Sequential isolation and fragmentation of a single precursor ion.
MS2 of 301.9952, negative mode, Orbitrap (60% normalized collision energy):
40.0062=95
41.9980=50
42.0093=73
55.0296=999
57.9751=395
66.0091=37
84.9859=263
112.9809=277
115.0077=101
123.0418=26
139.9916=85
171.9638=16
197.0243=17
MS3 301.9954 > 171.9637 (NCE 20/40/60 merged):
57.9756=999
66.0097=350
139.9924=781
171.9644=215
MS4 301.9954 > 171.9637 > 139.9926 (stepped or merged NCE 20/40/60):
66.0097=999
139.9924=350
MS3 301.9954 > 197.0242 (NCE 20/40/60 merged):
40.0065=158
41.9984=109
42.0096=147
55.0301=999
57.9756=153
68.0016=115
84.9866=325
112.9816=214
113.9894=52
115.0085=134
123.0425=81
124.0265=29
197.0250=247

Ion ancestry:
C7H8N7OS3- -(C3H6N4S)-> C4H2N3OS2- -(S)-> C4H2N3OS-
adduct: [M-H]-
formula: C7H9N7OS3
smiles: CSc1nnc(NC(=O)CSc2nnnn2C)s1
